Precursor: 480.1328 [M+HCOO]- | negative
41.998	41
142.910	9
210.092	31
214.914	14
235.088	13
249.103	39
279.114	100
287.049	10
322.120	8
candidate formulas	C24H22ClN3O3 (-0.9 ppm), C18H23ClN7O2P (+1.5 ppm), C17H28Cl2N5O2P (-2.7 ppm), C22H21N5O3S (-4.4 ppm); 103 CHNOPSFCl formulas within 5 ppm
formula	C24H22ClN3O3
groups	amide, benzene ring, aryl chloride
smiles	O=C(NCCNC(=O)c1ccccc1Cl)c1ccc(NC(=O)c2ccc(C)cc2)cc1
instrument	Orbitrap ID-X
collision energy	NCE 60
